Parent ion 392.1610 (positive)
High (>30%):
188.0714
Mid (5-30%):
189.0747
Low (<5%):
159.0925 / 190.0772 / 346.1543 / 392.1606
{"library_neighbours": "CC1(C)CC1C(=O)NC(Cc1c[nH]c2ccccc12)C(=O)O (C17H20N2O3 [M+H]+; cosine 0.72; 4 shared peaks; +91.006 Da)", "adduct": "[M+H]+", "formula": "C22H21N3O4", "precursor_ion": "C22H22N3O4+", "rdbe": "14", "groups": "carboxylic acid; amide; lactam; benzene ring; indole", "smiles": "O=C(NC(Cc1c[nH]c2ccccc12)C(=O)O)c1ccc(N2CCCC2=O)cc1", "instrument": "Bruker timsTOF Pro 2", "collision_energy": "20 eV", "ccs": "194.5"}
